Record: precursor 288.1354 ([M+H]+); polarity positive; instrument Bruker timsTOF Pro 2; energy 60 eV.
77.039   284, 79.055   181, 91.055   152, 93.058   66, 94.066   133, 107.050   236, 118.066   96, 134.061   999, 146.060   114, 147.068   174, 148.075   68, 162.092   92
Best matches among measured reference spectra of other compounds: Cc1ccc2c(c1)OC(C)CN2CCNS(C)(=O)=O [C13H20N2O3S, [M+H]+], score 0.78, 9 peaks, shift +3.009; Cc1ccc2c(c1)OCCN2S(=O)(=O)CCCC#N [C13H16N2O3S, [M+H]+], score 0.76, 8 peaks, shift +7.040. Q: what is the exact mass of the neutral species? 287.1270. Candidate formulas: C7H19ClFN7O2 (+2.9 ppm), C15H17N3O3 (+3.9 ppm), C9H19F2N3O5 (-4.0 ppm), C11H21F3NO2P (+6.7 ppm), C8H14FN9O2 (+9.3 ppm); 27 CHNOPSFCl formulas within 10 ppm. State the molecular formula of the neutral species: C15H17N3O3. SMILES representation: Cc1ccc2c(c1)N(C(=O)Cc1nnc(C)o1)CC(C)O2. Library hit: 1-(2,6-dimethyl-3,4-dihydro-2H-1,4-benzoxazin-4-yl)-2-(5-methyl-1,3,4-oxadiazol-2-yl)ethan-1-one.
